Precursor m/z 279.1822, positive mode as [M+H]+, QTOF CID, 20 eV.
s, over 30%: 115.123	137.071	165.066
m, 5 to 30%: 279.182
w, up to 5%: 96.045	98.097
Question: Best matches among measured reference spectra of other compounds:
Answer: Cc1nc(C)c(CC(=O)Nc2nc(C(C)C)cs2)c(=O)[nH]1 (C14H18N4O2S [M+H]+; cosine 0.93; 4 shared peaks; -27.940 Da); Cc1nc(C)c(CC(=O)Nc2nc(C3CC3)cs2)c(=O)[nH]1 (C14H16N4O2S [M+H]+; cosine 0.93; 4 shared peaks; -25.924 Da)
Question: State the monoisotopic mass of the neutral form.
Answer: 278.1743
Question: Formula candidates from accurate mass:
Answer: C14H22N4O2 (+2.3 ppm), C12H27N2O3P (-3.6 ppm), C9H23ClN8 (+5.4 ppm); 8 CHNOPSFCl formulas within 10 ppm
Question: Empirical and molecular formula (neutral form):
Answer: C14H22N4O2
Question: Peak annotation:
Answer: 165.066 C8H9N2O2+, 137.071 C7H9N2O+, 115.123 C6H15N2+
Question: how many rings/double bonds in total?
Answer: 6
Question: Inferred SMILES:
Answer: Cc1nc(C)c(CC(=O)N2CC(C)NC(C)C2)c(=O)[nH]1
